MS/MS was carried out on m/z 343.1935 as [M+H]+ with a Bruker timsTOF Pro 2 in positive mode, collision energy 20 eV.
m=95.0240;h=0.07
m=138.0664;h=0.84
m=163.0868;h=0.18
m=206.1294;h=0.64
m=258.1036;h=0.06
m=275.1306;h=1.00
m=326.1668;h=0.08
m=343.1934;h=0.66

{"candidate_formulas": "C19H23FN4O (+1.9 ppm), C14H29F2N2O3P (-6.3 ppm), C12H20F2N10 (+6.4 ppm), C10H27ClN8O3 (-9.5 ppm); 42 CHNOPSFCl formulas within 10 ppm", "formula": "C19H23FN4O", "smiles": "O=C(c1ccnn1C1CCCC1)N1CCNCC1c1cccc(F)c1"}
